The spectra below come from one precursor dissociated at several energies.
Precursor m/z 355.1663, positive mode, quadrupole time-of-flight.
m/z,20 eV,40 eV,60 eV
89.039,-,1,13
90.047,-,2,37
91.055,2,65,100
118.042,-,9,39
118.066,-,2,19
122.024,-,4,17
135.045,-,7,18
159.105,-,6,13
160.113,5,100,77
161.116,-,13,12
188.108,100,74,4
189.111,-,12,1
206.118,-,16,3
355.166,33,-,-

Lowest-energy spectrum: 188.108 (C12H14NO+) on top. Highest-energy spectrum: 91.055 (C7H7+) on top.
Adduct	[M+H]+
Formula	C20H22N2O4
Smiles	CCOc1ncccc1C(=O)OCc1ccc(C(=O)N2CCCC2)cc1
